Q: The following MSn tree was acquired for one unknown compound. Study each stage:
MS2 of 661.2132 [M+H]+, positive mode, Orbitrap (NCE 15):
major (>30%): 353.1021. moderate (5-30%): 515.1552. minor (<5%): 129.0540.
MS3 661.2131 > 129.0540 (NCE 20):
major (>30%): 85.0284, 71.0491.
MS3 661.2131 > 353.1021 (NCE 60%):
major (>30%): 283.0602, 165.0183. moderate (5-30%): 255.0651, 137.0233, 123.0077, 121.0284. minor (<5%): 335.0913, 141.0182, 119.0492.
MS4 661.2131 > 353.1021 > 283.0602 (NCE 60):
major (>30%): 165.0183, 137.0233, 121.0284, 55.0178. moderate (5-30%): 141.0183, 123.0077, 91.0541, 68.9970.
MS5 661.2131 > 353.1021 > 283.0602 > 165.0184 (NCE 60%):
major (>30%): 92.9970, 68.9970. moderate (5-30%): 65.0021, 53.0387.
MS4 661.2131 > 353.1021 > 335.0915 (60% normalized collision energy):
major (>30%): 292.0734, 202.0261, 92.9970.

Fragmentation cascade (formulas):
C32H37O15+ -(C26H28O12)-> C6H9O3+
C32H37O15+ -(C12H20O9)-> C20H17O6+ -(C4H6O)-> C16H11O5+
C32H37O15+ -(C12H20O9)-> C20H17O6+ -(H2O)-> C20H15O5+
Formula: C32H36O15
Smiles: CC1OC(OCC2OC(OCC3(C)C=Cc4c(cc5occ(-c6ccc(O)cc6)c(=O)c5c4O)O3)C(O)C(O)C2O)C(O)C(O)C1O
